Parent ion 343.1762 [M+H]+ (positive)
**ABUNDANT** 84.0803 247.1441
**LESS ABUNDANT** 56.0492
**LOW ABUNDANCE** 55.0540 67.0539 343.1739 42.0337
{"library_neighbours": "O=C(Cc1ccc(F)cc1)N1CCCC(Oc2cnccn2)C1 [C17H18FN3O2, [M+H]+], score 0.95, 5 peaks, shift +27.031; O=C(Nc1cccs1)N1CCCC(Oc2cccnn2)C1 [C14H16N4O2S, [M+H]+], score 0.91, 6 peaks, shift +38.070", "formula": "C18H22N4O3", "diagnostic_ions": "84.0803 = tetrahydropyridinium (piperidine type)", "smiles": "CCOc1ccc(NC(=O)N2CCCC(Oc3ncccn3)C2)cc1", "name": "N-(4-ethoxyphenyl)-3-(pyrimidin-2-yloxy)piperidine-1-carboxamide", "instrument": "Orbitrap ID-X", "collision_energy": "stepped or merged NCE 15/20/60"}
